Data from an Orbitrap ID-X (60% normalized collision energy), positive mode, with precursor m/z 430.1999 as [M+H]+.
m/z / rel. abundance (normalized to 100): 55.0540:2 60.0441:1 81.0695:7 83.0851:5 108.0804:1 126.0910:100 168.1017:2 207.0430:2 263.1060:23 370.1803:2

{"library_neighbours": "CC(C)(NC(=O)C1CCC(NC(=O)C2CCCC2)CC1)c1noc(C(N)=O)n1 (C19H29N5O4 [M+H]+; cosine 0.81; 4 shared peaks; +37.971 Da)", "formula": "C22H28ClN5O2", "smiles": "CC(=O)NC1CCCC(C(=O)Nc2cc(-c3cnn4c3CC(C)(C)C4)c(Cl)cn2)C1"}
